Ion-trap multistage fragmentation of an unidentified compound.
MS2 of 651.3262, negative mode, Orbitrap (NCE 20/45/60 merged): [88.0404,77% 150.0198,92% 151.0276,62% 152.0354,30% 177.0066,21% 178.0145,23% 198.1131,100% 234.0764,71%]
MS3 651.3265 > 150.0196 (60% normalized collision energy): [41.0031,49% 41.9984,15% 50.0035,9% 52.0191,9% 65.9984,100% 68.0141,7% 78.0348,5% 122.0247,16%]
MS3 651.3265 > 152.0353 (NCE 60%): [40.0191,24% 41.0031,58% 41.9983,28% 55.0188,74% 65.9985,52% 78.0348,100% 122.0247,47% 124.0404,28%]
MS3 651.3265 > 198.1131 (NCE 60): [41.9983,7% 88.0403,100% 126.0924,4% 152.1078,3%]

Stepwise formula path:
C36H47N2O9- -(C26H31NO6)-> C10H16NO3-
How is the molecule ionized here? [M-H]-. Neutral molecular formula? C36H48N2O9. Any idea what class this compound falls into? Organic acids and derivatives > Carboxylic acids and derivatives. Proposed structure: COC1C=CC=CC=CCC(OC(=O)C(C)NC(=O)C2CCCCC2)C(C)C(O)C(C)=CCCC2=C(O)C(=O)C=C(NC(=O)C1)C2=O. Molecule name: Hydroxymycotrienin A.
